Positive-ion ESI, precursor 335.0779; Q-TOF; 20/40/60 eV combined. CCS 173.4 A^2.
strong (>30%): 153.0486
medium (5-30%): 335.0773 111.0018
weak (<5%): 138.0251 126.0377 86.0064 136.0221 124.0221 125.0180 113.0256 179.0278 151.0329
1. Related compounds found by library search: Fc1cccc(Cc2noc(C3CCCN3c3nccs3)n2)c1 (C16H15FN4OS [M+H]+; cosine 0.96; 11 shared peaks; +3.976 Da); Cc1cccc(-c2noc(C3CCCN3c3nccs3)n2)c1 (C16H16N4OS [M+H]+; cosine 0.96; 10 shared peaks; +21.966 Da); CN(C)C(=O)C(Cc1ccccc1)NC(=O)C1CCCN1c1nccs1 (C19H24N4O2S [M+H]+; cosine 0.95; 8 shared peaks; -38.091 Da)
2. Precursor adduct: [M+H]+
3. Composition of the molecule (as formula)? C15H12F2N4OS
4. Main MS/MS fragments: 153.0486 C7H9N2S+, 138.0251 C6H6N2S+
5. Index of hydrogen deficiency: 11
6. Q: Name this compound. 3-(3,4-difluorophenyl)-5-[1-(1,3-thiazol-2-yl)pyrrolidin-2-yl]-1,2,4-oxadiazole
7. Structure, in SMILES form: Fc1ccc(-c2noc(C3CCCN3c3nccs3)n2)cc1F
